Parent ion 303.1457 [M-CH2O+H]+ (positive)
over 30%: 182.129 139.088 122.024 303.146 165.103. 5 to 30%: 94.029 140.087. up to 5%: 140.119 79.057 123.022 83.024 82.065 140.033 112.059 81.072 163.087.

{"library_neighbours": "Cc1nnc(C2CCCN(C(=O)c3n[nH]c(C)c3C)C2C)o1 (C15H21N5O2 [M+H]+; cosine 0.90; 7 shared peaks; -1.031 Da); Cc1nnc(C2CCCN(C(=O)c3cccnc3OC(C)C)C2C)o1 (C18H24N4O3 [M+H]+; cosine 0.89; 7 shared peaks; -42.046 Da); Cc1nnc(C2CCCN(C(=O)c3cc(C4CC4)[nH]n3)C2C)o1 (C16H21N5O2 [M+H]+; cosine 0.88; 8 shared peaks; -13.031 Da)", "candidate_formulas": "C11H23F3N4O2S (-1.2 ppm), C16H20N4O4 (+1.6 ppm), C15H25ClN2O4 (-3.9 ppm), C8H25ClN8O2S (-6.0 ppm), C9H25N4O7P (+8.7 ppm); 48 CHNOPSFCl formulas within 10 ppm", "formula": "C16H20N4O4", "fragments": "182.129 C9H16N3O+; 165.103 C9H13N2O+; 139.088 C7H11N2O+; 122.024 C6H4NO2+; 94.029 C5H4NO+", "rdbe": "9", "smiles": "CCn1cc(OC2COCC2NC(=O)c2cc(C)nc(O)c2)cn1", "instrument": "Bruker timsTOF Pro 2", "collision_energy": "stepped 20/40/60 eV", "ccs": "181.4"}
